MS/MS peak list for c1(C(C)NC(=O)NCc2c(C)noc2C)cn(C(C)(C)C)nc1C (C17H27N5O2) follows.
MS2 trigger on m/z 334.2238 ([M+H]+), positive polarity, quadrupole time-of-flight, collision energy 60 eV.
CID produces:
{"mz": [68.0499, 70.0289, 82.0654, 83.0608, 98.0606, 109.0765, 152.0816, 153.0668], "intensity": [7, 4, 7, 18, 3, 100, 4, 4]}
